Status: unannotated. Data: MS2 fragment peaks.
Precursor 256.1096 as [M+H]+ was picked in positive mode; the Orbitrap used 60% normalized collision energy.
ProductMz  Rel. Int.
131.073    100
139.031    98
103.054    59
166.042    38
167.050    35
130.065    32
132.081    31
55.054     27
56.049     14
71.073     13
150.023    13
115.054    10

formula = C13H18ClNO2
name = Radafaxine
smiles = CC1NC(C)(C)COC1(O)c1cccc(Cl)c1
